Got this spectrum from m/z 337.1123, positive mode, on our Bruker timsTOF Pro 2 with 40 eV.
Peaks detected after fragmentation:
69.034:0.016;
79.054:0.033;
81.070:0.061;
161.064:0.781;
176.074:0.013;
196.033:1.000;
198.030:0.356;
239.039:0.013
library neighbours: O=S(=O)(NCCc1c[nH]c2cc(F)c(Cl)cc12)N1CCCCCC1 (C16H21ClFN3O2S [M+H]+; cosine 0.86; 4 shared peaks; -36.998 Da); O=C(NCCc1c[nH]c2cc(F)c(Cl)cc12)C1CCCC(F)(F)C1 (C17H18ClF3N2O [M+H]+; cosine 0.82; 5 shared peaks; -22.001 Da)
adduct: [M+H]+
formula: C17H18ClFN2O2
fragments: 196.033 C10H8ClFN+, 161.064 C10H8FN+, 81.070 C6H9+, 79.054 C6H7+
smiles: C=CC1OCCC1C(=O)NCCc1c[nH]c2cc(F)c(Cl)cc12
